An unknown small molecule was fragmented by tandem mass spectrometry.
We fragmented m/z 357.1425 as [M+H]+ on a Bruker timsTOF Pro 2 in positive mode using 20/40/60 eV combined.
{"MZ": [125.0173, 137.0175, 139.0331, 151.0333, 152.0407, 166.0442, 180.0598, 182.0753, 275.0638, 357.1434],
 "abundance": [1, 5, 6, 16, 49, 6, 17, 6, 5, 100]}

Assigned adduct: [M+H]+. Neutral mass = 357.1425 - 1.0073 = 356.1352 Da.
formula_candidates=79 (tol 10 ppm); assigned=C15H24N4O2S2; error=+3.2 ppm; rdbe=6
So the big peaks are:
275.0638 C9H15N4O2S2+, loss of C6H10
182.0753 C8H12N3S+, loss of C7H13NO2S
180.0598 C8H10N3S+, loss of C7H15NO2S
166.0442 C7H8N3S+, loss of C8H17NO2S
152.0407 C7H8N2S+, loss of C8H17N2O2S
151.0333 C7H7N2S+, loss of C8H18N2O2S
139.0331 C6H7N2S+, loss of C9H18N2O2S
137.0175 C6H5N2S+, loss of C9H20N2O2S
Fragments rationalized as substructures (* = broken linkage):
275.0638 *N(C)S(=O)(=O)N(C)Cc1c(C)nc2sccn12
182.0753 *N(C)Cc1c(C)nc2sccn12
180.0598 *N(C)Cc1c(C)nc2sccn12
152.0407 *Cc1c(C)nc2sccn12
The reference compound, Cc1nc2sccn2c1CN(C)S(=O)(=O)N(C)C1CCCCC1, has the formula C15H24N4O2S2.
